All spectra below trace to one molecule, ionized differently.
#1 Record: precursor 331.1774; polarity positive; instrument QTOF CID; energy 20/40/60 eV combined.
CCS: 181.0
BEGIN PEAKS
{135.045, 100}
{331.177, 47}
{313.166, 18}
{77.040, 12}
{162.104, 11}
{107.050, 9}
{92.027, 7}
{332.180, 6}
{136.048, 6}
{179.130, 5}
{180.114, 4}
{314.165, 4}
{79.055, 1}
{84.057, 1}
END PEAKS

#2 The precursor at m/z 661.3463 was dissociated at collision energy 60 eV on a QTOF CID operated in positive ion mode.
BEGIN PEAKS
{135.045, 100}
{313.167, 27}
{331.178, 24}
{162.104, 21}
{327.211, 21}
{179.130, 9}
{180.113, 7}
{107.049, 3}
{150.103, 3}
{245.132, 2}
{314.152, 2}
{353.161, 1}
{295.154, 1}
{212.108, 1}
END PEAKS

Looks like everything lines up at 330.1701 from 331.1774 as [M+H]+; 330.1695 from 661.3463 as [2M+H]+ neutral.
1. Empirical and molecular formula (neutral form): C17H22N4O3
2. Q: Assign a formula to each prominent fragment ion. from the [2M+H]+ precursor, 331.178 C17H23N4O3+; 313.167 C17H21N4O2+; 179.130 C9H15N4+; 162.104 C9H12N3+; 135.045 C8H7O2+
3. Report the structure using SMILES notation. COc1ccc(C(=O)NCC2CC(c3nncn3C)CC2O)cc1
